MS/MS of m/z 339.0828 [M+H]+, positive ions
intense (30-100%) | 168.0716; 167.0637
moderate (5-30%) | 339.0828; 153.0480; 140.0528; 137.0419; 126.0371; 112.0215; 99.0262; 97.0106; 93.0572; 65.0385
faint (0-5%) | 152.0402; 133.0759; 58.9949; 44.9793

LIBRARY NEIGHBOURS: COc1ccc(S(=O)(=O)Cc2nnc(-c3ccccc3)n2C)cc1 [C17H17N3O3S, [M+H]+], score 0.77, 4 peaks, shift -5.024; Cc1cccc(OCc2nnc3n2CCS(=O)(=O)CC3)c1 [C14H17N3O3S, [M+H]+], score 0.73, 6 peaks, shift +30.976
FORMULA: C15H18N2O3S2
SMILES: CCc1ccc(C(C)=NNS(=O)(=O)c2ccc(OC)cc2)s1
NAME: N'-[1-(5-ethyl-2-thienyl)ethylidene]-4-methoxybenzenesulfonohydrazide
INSTRUMENT: Orbitrap ID-X, MSn scans merged into one pseudo-MS2
COLLISION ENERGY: merged NCE 20/30/40/60
